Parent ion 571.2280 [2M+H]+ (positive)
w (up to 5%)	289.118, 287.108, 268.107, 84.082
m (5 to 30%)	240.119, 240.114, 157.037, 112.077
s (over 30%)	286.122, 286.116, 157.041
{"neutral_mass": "285.1113", "formula": "C15H15N3O3", "name": "3-methyl-1-(quinoxaline-6-carbonyl)pyrrolidine-3-carboxylic acid", "smiles": "C1(C)(C(=O)O)CCN(C(=O)c2ccc3nccnc3c2)C1", "instrument": "Bruker timsTOF Pro 2", "collision_energy": "40 eV", "ccs": "228.2"}
